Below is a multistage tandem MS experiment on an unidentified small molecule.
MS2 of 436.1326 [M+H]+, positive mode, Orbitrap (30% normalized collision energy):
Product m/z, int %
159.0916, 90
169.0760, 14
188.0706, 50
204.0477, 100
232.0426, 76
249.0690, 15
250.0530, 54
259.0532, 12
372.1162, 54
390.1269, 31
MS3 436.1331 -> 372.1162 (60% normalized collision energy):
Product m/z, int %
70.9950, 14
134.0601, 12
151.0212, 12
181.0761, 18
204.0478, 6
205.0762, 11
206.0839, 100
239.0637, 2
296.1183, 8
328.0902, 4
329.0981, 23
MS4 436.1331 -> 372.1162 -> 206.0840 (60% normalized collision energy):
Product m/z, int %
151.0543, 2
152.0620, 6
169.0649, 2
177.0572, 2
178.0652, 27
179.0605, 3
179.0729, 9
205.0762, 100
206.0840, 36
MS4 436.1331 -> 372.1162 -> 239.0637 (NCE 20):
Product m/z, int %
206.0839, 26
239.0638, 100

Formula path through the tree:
C23H22N3O4S+ -(CH4O3)-> C22H18N3OS+ -(C8H7NO)-> C14H11N2S+
{"formula": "C23H21N3O4S", "smiles": "COc1cccc(-c2nc(CC(=O)NC(Cc3c[nH]c4ccccc34)C(=O)O)cs2)c1"}
